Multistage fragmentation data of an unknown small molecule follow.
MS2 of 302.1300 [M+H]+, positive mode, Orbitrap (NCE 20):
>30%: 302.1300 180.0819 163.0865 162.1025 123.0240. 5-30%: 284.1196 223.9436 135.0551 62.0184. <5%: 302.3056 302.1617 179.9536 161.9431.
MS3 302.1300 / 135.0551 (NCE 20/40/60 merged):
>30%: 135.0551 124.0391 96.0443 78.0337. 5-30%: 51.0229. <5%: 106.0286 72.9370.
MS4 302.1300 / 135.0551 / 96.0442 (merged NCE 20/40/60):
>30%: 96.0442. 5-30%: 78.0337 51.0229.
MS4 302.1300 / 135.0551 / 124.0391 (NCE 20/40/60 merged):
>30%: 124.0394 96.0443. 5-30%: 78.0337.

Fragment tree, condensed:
C16H17FN3O2+, minus C9H10FNO gives C7H7N2O+, minus C2HN gives C5H6NO+
formula: C16H16FN3O2
name: N-{3-[(4-fluorobenzoyl)amino]propyl}-2-pyridinecarboxamide
smiles: O=C(NCCCNC(=O)c1ccccn1)c1ccc(F)cc1
